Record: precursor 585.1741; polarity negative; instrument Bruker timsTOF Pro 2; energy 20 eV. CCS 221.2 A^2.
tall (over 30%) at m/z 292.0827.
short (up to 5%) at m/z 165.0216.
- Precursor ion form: [2M-H]-
- Which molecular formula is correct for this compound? C14H15NO6
- Putative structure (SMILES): O=C(O)CC1CN(C(=O)c2ccc3c(c2)OCO3)CCO1
